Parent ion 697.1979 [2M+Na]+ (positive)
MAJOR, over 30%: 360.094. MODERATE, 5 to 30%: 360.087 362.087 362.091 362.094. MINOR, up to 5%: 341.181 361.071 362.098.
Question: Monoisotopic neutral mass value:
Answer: 337.1031
Question: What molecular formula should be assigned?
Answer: C14H19N5OS2
Question: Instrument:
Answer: Bruker timsTOF Pro 2
Question: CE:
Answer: 20 eV
Question: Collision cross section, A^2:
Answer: 248.9
